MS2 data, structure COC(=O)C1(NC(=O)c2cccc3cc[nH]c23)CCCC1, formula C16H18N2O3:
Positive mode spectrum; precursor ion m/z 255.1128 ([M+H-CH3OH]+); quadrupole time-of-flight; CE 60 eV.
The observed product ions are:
116.0501 999
89.0387 389
144.0445 79
CCS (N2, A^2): 158.3
